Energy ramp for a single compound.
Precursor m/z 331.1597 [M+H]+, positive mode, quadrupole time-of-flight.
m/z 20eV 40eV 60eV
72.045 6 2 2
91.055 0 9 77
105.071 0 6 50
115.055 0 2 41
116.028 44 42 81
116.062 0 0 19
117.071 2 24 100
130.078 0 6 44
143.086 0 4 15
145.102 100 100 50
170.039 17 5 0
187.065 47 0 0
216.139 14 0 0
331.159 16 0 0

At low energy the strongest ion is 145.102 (C11H13+), but at high energy 117.071 (C9H9+) outgrows it.
fragments: 216.139 C14H18NO+, 187.065 C6H11N4OS+, 170.039 C6H8N3OS+, 145.102 C11H13+, 143.086 C11H11+, 130.078 C10H10+, 117.071 C9H9+, 116.062 C9H8+
formula: C17H22N4OS
name: 3-[(5-methyl-4H-1,2,4-triazol-3-yl)sulfanyl]-N-{6,7,8,9-tetrahydro-5H-benzo[7]annulen-5-yl}propanamide
smiles: Cc1nnc(SCCC(=O)NC2CCCCc3ccccc32)[nH]1
